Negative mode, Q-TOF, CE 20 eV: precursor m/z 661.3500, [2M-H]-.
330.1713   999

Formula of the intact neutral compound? C19H25NO4.
